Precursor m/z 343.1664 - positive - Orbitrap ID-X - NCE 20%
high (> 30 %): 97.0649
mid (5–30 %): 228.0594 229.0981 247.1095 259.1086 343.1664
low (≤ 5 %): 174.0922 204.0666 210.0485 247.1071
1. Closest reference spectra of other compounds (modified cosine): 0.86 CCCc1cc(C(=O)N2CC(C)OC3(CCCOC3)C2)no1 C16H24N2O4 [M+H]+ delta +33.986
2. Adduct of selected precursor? [M+H]+
3. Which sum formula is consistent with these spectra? C19H22N2O4
4. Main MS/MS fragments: 259.1086 C14H15N2O3+; 247.1095 C13H15N2O3+; 229.0981 C13H13N2O2+; 204.0666 C11H10NO3+; 97.0649 C6H9O+
5. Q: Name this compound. 4-(5-methyl-2-phenyl-1,3-oxazole-4-carbonyl)-1,8-dioxa-4-azaspiro[5.5]undecane
6. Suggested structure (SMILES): C1CCOCC12CN(C(=O)c1nc(-c3ccccc3)oc1C)CCO2
